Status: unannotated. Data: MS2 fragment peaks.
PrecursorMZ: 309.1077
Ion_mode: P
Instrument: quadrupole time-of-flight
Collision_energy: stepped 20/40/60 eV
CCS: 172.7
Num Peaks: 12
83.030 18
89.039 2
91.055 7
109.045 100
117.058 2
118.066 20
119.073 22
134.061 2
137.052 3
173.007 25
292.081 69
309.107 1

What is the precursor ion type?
[M+H]+
What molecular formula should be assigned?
C15H17FN2O2S
Structure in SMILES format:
Cc1c(F)cccc1S(=O)(=O)NCC(N)c1ccccc1
